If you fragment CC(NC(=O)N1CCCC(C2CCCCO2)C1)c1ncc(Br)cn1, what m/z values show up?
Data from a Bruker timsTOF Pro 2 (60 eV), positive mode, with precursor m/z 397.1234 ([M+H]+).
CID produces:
70.065 7 C4H8N+
77.040 11 C6H5+
79.054 14 C6H7+
83.049 7 C5H7O+
84.081 13 C5H10N+
93.070 26 C7H9+
93.075 7
95.050 16 C6H7O+
98.096 14 C6H12N+
105.046 11 C6H5N2+
105.069 7
109.067 7 C7H9O+
110.097 24 C7H12N+
150.129 9 C10H16N+
151.111 6
152.144 9 C10H18N+
157.960 10
168.138 16 C10H18NO+
170.154 15
184.971 100 C6H6BrN2+
